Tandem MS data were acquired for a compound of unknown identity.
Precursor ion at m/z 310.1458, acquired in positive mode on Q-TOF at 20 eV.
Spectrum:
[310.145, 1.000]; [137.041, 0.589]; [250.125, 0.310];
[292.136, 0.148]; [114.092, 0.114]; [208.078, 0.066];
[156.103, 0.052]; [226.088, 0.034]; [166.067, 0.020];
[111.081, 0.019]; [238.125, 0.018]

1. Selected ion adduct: [M+H]+
2. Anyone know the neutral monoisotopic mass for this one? 309.1376
3. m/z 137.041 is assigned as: C8H6FO+
4. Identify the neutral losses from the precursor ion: H2O (water) to 292.136, C2H4O2 (acetic acid) to 250.125
5. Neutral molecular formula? C16H20FNO4
6. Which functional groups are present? carboxylic acid; amide; benzene ring; aryl fluoride
7. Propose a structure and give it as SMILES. Cc1ccc(F)c(C(=O)N(CCC(=O)O)CC2CCCO2)c1
